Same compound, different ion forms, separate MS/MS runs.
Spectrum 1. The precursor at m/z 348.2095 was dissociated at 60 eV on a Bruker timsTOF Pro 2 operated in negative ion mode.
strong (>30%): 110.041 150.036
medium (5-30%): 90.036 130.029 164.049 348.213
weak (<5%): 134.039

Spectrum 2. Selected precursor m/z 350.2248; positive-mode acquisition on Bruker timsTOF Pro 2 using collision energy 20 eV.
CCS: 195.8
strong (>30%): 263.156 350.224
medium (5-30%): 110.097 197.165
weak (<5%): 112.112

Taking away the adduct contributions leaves 349.2168 from 348.2095 as [M-H]-, 349.2175 from 350.2248 as [M+H]+.
Formula: C19H28FN3O2
Fragments: from the [M+H]+ precursor, 263.156 C15H20FN2O+; 197.165 C11H21N2O+; 112.112 C7H14N+; 110.097 C7H12N+
Name: N-(3-fluorophenyl)-3-{4-[(morpholin-4-yl)methyl]piperidin-1-yl}propanamide
Smiles: O=C(CCN1CCC(CN2CCOCC2)CC1)Nc1cccc(F)c1
